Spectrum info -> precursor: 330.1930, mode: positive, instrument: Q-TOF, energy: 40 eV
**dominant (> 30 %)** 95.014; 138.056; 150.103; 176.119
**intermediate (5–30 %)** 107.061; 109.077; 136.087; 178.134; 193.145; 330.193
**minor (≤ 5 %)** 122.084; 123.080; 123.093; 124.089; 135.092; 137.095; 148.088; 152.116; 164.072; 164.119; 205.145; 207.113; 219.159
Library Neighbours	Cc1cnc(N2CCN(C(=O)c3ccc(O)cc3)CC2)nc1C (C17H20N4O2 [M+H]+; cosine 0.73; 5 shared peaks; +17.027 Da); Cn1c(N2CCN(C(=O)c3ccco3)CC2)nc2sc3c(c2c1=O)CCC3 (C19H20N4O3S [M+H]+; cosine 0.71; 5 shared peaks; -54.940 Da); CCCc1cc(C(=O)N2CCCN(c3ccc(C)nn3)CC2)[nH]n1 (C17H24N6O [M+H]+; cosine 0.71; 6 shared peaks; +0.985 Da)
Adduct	[M+H]+
Candidate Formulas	C17H23N5O2 (+1.7 ppm), C9H27N7O4S (+3.6 ppm), C12H29FN3O4P (-6.8 ppm), C15H22F3N5 (+9.1 ppm); 26 CHNOPSFCl formulas within 10 ppm
Formula	C17H23N5O2
Rdbe	9
Groups	amide; tertiary amine; piperazine; furan; pyrimidine
Smiles	Cc1cc(N2CCN(CCNC(=O)c3ccco3)CC2)nc(C)n1
Name	N-{2-[4-(2,6-dimethylpyrimidin-4-yl)piperazin-1-yl]ethyl}furan-2-carboxamide
